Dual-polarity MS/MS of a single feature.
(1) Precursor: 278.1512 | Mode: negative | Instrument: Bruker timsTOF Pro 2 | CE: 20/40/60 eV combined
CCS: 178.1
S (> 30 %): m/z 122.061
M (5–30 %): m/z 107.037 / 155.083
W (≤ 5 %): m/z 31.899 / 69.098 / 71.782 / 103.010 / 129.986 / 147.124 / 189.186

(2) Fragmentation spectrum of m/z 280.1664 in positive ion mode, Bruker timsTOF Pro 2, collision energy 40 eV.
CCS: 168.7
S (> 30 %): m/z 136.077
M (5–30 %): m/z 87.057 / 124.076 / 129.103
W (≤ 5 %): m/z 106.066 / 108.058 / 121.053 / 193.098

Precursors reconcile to 279.1585 from 278.1512 as [M-H]-, 279.1591 from 280.1664 as [M+H]+.
Suggest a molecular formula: C14H21N3O3
Q: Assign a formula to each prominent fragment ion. from the [M+H]+ precursor, 136.077 C8H10NO+; 129.103 C6H13N2O+; 124.076 C7H10NO+; 87.057 C3H7N2O+
Connectivity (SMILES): COc1cccc(NC(=O)CN(CC(N)=O)C(C)C)c1
Any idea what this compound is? 2-({[(3-methoxyphenyl)carbamoyl]methyl}(propan-2-yl)amino)acetamide
